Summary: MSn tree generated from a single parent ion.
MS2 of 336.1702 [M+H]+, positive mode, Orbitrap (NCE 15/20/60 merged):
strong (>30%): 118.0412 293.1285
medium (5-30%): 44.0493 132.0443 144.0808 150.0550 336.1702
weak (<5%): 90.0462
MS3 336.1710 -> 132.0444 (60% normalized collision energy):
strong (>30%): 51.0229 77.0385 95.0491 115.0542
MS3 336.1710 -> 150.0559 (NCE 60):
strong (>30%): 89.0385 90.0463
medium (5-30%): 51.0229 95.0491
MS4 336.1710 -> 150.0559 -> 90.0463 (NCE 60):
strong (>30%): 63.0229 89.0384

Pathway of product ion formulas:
C20H22N3O2+ -(C12H16N2O)-> C8H6NO+
C20H22N3O2+ -(C12H14N2)-> C8H8NO2+ -(CH2NO2)-> C7H6+
Formula: C20H21N3O2
Class: Organoheterocyclic compounds > Indoles and derivatives > N-alkylindoles
Smiles: CN1CCc2c(c3ccccc3n2Cc2ccc(C(=O)NO)cc2)C1
Name: Tubastatin A
